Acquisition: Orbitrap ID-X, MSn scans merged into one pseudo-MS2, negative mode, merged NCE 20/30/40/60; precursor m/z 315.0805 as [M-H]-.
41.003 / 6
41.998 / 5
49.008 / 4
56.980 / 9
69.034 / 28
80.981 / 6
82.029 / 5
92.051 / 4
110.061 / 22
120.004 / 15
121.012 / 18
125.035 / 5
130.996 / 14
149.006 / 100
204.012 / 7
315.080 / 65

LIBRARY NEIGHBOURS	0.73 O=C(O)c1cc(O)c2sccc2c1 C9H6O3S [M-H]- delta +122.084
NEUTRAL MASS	316.0882
CANDIDATE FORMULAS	C16H16N2O3S (-1.2 ppm), C12H20F3O2PS (+1.3 ppm), C8H18ClFN6O2S (-2.1 ppm), C11H16F4N2O2S (+2.9 ppm); 35 CHNOPSFCl formulas within 5 ppm
FORMULA	C16H16N2O3S
PRECURSOR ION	C16H15N2O3S-
FRAGMENTS	149.006 C8H5OS-; 110.061 C6H8NO-; 69.034 C4H5O-
DIAGNOSTIC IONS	41.998 = cyanate
GROUPS	amide, furan, thiophene
SMILES	Cc1noc(C)c1CC(=O)NCc1cc(-c2ccco2)cs1
